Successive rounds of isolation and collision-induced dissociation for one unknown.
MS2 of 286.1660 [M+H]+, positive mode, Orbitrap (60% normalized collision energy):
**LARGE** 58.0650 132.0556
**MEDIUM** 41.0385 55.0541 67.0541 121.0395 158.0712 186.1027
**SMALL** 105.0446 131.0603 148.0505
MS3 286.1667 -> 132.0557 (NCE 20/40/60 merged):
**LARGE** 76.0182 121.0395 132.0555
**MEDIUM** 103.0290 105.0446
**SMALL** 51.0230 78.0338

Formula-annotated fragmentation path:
C15H20N5O+ -(C8H14N2O)-> C7H6N3+
Formula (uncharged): C15H19N5O. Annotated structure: N#Cc1ccc(N2CCC(NC(=O)NC3CC3)CC2)nc1.
